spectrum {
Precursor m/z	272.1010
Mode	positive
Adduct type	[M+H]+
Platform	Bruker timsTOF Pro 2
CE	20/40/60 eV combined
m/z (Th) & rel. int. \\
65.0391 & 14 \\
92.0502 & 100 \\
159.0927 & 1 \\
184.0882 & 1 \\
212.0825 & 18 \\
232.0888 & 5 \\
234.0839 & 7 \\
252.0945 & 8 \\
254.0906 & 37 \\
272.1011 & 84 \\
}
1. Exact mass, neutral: 271.0932
2. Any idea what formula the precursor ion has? C12H13F3N3O+
3. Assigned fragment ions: 254.0906 C12H11F3N3+; 252.0945 C12H12F2N3O+; 212.0825 C12H10N3O+
4. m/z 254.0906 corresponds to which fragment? C12H11F3N3+
5. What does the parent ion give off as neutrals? H2O (water) to 254.0906; FH (hydrogen fluoride) to 252.0945
6. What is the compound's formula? C12H12F3N3O
7. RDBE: 7
8. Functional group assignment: alcohol, pyridine, pyrazole, trifluoromethyl
9. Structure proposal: c1(C(F)(F)F)nn(Cc2ccccn2)cc1CCO
